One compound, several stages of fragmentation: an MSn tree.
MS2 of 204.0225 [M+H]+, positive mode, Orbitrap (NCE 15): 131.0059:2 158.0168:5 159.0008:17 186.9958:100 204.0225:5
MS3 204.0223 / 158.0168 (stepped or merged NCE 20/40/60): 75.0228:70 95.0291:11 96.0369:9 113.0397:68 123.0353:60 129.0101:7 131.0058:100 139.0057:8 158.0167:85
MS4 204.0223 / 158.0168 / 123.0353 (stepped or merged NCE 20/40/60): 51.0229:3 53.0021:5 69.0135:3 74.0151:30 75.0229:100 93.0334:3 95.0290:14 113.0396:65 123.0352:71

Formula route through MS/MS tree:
C8H8ClFNO2+, minus CH2O2 gives C7H6ClFN+
{"formula": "C8H7ClFNO2", "smiles": "c1(F)cc(C(N)C(=O)O)ccc1Cl"}
